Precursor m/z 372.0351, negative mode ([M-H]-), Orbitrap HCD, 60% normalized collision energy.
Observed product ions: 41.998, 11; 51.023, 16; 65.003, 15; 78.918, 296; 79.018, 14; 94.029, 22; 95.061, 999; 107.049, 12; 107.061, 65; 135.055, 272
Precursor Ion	C17H15BrN3O2-
Formula	C17H16BrN3O2
Rdbe	11
Smiles	n1c(C)cc(C)n1Cc1ccc(C(=O)Nc2cccc(Br)c2)o1
